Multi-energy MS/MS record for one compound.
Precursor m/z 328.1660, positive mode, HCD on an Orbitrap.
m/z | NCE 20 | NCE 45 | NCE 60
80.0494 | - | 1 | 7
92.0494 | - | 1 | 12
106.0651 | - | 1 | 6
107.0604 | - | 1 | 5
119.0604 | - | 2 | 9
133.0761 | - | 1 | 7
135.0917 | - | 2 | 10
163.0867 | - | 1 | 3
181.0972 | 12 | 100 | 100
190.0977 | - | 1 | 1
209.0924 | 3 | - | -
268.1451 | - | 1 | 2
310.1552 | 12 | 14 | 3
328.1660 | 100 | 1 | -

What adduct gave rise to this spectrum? [M+H]+. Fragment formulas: 310.1552 C18H20N3O2+; 92.0494 C6H6N+. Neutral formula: C18H21N3O3. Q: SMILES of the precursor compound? COc1ccc(C)cc1NC(=O)c1cc(N2CCOCC2)ccn1.
